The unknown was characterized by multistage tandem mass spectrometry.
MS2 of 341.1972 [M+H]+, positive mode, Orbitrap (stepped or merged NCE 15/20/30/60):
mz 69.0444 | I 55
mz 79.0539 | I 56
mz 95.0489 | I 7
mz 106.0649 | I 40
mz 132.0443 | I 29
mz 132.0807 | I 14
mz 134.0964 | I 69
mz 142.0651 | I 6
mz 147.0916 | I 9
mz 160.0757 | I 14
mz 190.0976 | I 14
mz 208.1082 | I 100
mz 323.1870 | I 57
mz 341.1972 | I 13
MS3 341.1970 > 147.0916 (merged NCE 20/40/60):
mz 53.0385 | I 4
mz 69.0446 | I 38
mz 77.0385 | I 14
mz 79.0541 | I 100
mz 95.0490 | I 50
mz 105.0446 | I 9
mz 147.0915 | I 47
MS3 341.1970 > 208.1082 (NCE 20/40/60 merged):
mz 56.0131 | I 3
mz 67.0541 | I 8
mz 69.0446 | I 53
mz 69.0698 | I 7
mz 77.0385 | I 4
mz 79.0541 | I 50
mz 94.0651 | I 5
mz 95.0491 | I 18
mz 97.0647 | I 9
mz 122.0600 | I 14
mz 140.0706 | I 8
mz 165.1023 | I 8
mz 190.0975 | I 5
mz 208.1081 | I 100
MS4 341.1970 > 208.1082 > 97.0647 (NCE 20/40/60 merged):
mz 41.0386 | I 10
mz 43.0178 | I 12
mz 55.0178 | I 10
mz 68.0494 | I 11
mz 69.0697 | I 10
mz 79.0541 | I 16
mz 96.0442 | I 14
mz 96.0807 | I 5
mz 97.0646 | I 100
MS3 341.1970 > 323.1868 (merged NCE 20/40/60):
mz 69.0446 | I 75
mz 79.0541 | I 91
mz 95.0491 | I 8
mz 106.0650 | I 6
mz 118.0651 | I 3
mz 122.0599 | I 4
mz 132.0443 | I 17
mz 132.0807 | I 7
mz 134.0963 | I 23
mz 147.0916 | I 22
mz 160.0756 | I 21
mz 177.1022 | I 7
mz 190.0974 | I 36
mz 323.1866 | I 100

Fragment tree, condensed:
C19H25N4O2+ -(C10H14N2O2)-> C9H11N2+
C19H25N4O2+ -(C9H11N)-> C10H14N3O2+ -(C4H5N3O)-> C6H9O+
C19H25N4O2+ -(H2O)-> C19H23N4O+
1. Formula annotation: C19H24N4O2
2. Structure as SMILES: O=C(NC1CC(Cn2cccn2)CC1O)N1CCCc2ccccc21
